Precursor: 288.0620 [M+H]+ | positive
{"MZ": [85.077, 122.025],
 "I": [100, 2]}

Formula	C11H11F2N3O2S
Name	3,5-difluoro-4-(piperazine-1-sulfonyl)benzonitrile
Smiles	N#Cc1cc(F)c(S(=O)(=O)N2CCNCC2)c(F)c1
Instrument	Bruker timsTOF Pro 2
Collision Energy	40 eV
Ccs	166.2
